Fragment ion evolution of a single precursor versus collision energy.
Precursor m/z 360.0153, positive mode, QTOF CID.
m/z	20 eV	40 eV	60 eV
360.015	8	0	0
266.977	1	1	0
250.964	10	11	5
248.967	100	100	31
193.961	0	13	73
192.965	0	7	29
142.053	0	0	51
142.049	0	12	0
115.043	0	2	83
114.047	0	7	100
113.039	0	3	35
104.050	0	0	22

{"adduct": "[M+H]+", "formula": "C16H11BrFN3O", "smiles": "O=C(Nc1ccccc1F)c1[nH]nc(-c2ccccc2)c1Br"}
